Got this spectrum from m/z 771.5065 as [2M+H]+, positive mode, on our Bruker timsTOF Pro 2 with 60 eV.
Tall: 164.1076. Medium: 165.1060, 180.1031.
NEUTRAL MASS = 385.2478
PRECURSOR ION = C42H63N10O4+
FRAGMENTS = 164.1076 C10H14NO+
FORMULA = C21H31N5O2
RDBE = 9
GROUPS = amide, tertiary amine
SMILES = Cc1cc(C(=O)N2CCCN(Cc3noc(C4CC4)n3)CC2)c(C)n1C(C)C
